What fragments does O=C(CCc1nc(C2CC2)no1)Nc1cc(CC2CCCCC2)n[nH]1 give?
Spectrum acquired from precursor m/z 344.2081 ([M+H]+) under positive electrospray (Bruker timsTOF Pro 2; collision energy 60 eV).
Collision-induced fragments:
LARGE (> 30 %): m/z 84.056 [C3H6N3+], 97.064, 180.150 [C10H18N3+], 216.150 [C13H18N3+]
MEDIUM (5–30 %): m/z 83.060 [C4H7N2+], 96.056 [C4H6N3+], 133.064, 190.134 [C11H16N3+]
CCS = 191.8
